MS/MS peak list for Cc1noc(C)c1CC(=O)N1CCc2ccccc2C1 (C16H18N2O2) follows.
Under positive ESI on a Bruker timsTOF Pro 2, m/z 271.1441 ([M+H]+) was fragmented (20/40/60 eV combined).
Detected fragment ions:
Strong [above 30% of base peak]: [271.1449, 142.0657, 115.0546, 160.0763]
Medium [5-30%]: [117.0701, 110.0604, 134.0968]
